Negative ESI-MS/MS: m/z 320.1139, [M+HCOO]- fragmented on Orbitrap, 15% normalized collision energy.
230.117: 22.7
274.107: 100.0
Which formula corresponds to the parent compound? C15H17NO4. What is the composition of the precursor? C16H18NO6-. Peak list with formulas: 274.107 C15H16NO4-. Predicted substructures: lactone; aldehyde; alcohol; aniline nitrogen; benzene ring. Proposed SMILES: CC(O)C=CC1OC(=O)CC1Nc1ccc(C=O)cc1. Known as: Obscurolide A2.
